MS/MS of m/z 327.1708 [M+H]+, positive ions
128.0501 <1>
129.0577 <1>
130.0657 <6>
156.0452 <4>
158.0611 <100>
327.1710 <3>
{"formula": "C19H22N2O3", "rdbe": "10", "smiles": "C1N(C(=O)c2cccc3ncccc23)CCC(O)C12CCOCC2", "instrument": "Bruker timsTOF Pro 2", "collision_energy": "40 eV", "ccs": "179.8"}
